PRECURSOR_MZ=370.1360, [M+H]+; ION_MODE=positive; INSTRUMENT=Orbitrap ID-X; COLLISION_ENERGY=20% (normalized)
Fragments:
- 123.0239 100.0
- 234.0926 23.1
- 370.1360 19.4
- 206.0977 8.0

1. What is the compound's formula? C20H17F2N3O2
2. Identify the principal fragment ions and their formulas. 206.0977 C12H13FNO+; 123.0239 C7H4FO+
3. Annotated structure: O=C(c1ccc(F)cc1)N1CCCC(c2nc(-c3ccc(F)cc3)no2)C1
4. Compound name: (R)-ADX-47273
